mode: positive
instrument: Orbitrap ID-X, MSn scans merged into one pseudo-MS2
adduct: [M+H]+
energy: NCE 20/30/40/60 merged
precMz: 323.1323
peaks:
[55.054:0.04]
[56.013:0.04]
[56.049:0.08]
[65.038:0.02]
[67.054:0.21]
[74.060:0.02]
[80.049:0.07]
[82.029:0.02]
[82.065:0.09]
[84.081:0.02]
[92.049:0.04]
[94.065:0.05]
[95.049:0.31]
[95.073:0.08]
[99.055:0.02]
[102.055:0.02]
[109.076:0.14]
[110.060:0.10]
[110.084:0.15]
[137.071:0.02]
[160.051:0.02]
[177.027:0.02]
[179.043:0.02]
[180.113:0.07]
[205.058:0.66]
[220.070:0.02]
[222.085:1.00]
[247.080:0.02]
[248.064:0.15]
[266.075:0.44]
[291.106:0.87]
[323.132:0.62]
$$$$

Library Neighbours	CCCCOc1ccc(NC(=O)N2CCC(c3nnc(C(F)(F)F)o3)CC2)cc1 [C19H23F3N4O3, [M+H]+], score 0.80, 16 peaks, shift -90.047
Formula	C12H17F3N4O3
Fragments	291.106 C11H14F3N4O2+; 222.085 C8H11F3N3O+; 205.058 C8H8F3N2O+
Groups	methoxy; urea; piperidine; trifluoromethyl
Smiles	COCCNC(=O)N1CCC(c2nnc(C(F)(F)F)o2)CC1
